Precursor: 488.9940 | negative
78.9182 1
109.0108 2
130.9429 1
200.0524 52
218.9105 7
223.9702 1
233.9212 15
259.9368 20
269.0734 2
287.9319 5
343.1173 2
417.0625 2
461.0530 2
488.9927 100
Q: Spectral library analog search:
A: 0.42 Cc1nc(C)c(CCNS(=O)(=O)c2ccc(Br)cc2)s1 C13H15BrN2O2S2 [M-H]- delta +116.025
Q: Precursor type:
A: [M-H]-
Q: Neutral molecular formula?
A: C21H19BrN2O3S2
Q: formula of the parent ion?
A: C21H18BrN2O3S2-
Q: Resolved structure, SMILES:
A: CC(NS(=O)(=O)c1ccc(Br)cc1)C(=O)Nc1ccccc1Sc1ccccc1
Q: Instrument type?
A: Orbitrap ID-X
Q: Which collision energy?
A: NCE 20%
